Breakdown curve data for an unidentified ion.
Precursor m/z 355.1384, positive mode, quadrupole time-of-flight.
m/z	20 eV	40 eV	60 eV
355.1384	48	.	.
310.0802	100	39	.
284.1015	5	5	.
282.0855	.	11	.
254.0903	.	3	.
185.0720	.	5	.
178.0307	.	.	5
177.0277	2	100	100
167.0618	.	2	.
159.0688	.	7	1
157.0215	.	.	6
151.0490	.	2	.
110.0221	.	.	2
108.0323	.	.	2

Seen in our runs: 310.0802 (C14H11F3N3O2+) tops the low-energy scan, 177.0277 (C6H4F3N2O+) tops the high-energy scan.
1. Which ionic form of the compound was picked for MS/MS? [M+H]+
2. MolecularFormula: C16H17F3N4O2
3. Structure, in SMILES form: CCNC(=O)c1ccc(C)c(NC(=O)c2cnn(CC(F)(F)F)c2)c1
